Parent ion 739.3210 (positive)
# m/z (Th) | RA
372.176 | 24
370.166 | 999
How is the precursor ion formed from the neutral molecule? [2M+H]+
Empirical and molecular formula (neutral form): C21H23NO5
Annotate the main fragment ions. 370.166 C21H24NO5+
Instrument: Bruker timsTOF Pro 2
CE: 20 eV
Collision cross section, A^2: 275.5
